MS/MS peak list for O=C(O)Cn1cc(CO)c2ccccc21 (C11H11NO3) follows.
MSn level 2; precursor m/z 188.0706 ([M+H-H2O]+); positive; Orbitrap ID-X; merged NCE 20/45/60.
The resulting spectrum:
BEGIN PEAKS
115.0539:0.30 (C9H7+)
117.0569:0.28 (C8H7N+)
130.0648:0.15 (C9H8N+)
132.0805:0.44 (C9H10N+)
142.0648:0.20 (C10H8N+)
143.0726:0.63 (C10H9N+)
160.0756:0.25 (C10H10NO+)
188.0706:1.00 (C11H10NO2+)
END PEAKS
